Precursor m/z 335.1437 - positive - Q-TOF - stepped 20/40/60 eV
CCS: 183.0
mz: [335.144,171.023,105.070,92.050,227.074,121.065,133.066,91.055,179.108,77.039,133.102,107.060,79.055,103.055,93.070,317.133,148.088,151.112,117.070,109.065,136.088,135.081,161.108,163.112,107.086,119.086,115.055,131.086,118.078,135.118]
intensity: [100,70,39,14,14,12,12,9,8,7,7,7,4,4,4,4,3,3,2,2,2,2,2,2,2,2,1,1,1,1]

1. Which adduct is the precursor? [M+H]+
2. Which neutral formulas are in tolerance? C9H24ClFN6O2S (+3.1 ppm), C9H18F4N6O3 (-3.7 ppm), C17H22N2O3S (+3.9 ppm), C15H24FO5P (+5.6 ppm), C12H22F4N2O2S (+7.8 ppm); 60 CHNOPSFCl formulas within 10 ppm
3. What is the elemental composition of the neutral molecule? C17H22N2O3S
4. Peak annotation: 227.074 C11H15O3S+; 105.070 C8H9+; 92.050 C6H6N+
5. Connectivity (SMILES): COc1cc(C)c(C(C)C)cc1S(=O)(=O)NCc1ccccn1
